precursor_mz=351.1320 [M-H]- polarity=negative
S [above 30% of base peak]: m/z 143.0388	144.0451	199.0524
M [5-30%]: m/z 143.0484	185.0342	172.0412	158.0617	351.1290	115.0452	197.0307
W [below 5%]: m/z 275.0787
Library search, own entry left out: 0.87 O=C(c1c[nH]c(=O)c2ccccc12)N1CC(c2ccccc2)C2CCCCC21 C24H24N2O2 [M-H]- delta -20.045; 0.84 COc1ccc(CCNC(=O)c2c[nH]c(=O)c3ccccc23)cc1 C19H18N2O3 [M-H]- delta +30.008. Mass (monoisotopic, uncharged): 352.1399. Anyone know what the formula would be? C18H19F3N2O2. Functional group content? amide; benzene ring; pyridine; trifluoromethyl. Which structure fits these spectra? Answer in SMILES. CN(C(=O)c1c[nH]c(=O)c2ccccc12)C1CCC(C(F)(F)F)CC1. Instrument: Bruker timsTOF Pro 2. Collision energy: 60 eV. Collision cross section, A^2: 189.9.
